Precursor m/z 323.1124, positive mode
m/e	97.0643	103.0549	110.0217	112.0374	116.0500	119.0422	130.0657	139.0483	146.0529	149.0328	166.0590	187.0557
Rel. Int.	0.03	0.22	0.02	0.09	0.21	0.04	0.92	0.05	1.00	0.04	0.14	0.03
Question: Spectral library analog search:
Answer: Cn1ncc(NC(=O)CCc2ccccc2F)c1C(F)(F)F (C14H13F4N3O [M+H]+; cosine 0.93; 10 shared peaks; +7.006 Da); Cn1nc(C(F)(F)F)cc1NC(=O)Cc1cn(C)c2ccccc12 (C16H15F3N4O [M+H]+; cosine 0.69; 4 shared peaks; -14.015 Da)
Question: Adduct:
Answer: [M+H]+
Question: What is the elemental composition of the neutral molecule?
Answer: C15H13F3N4O
Question: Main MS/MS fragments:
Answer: 166.0590 C5H7F3N3+, 149.0328 C5H4F3N2+, 146.0529 C5H6F2N3+, 130.0657 C9H8N+, 116.0500 C8H6N+
Question: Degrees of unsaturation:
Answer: 10
Question: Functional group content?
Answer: amide; nitrile; benzene ring; pyrazole; trifluoromethyl
Question: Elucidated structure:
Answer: Cn1ncc(NC(=O)CCc2ccc(C#N)cc2)c1C(F)(F)F
Question: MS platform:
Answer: Bruker timsTOF Pro 2
Question: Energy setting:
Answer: 40 eV
Question: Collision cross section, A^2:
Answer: 165.3
